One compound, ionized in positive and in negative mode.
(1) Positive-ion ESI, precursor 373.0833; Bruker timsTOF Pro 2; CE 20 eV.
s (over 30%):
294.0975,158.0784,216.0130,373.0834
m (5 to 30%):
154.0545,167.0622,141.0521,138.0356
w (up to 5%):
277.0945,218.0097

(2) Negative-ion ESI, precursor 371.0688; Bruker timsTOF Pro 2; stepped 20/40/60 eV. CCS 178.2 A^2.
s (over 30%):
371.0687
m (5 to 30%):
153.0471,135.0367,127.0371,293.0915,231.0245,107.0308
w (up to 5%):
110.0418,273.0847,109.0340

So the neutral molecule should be 372.0760 from 373.0833 as [M+H]+, 372.0761 from 371.0688 as [M-H]-.
Formula: C16H15F3N2O3S. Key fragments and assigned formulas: from the [M+H]+ precursor, 294.0975 C15H13F3N2O+, 277.0945 C15H12F3N2+, 216.0130 C8H7FNO3S+. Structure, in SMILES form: CS(=O)(=O)Nc1ccc(F)cc1C(=O)NCCc1cc(F)ccc1F.
